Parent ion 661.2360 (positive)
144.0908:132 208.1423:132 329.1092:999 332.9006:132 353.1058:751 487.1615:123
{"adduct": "[2M+H]+", "formula": "C16H18N4O2S", "instrument": "Bruker timsTOF Pro 2", "collision_energy": "stepped 20/40 eV", "ccs": "241.0"}
